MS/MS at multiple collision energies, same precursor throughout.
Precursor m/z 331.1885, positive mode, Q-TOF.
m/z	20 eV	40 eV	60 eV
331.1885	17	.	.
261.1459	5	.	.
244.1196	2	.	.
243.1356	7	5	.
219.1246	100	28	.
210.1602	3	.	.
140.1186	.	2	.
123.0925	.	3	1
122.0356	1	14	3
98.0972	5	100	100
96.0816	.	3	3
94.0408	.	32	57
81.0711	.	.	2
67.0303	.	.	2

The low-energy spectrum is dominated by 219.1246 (C11H15N4O+), the high-energy spectrum by 98.0972 (C6H12N+).
Q: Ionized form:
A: [M+H]+
Q: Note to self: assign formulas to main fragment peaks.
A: 219.1246 C11H15N4O+; 122.0356 C5H4N3O+; 98.0972 C6H12N+; 94.0408 C4H4N3+
Q: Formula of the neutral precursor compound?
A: C16H22N6O2
Q: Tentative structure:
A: CC(C)c1nc(C2CCCCCN2C(=O)c2nccnc2N)no1
